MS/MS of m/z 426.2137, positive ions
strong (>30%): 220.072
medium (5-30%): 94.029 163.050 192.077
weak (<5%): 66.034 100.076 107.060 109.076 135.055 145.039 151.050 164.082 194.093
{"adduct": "[M+H]+", "candidate_formulas": "C22H27N5O4 (+0.3 ppm), C15H24F5N9 (-2.5 ppm), C21H32ClN3O4 (-4.0 ppm); 46 CHNOPSFCl formulas within 5 ppm", "formula": "C22H27N5O4", "fragments": "220.072 C10H10N3O3+; 192.077 C9H10N3O2+; 163.050 C8H7N2O2+; 66.034 C4H4N+", "groups": "amide, tertiary amine, benzene ring, morpholine, pyrimidine", "smiles": "Cn1c(=O)c2cc(C(=O)Nc3ccc(CCN4CCOCC4)cc3)n(C)c2n(C)c1=O", "instrument": "Orbitrap ID-X", "collision_energy": "NCE 60"}
